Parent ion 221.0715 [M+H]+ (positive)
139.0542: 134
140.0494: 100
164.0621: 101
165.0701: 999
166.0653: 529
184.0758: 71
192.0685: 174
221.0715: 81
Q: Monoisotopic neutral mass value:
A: 220.0637
Q: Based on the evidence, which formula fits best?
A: C14H8N2O
Q: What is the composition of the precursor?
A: C14H9N2O+
Q: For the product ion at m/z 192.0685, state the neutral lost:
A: CHO
Q: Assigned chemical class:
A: Anthracenes
Q: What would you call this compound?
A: pyrazolanthrone
Q: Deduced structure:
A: O=C1c2ccccc2-c2n[nH]c3cccc1c23
Q: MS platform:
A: Orbitrap ID-X
Q: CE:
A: NCE 60
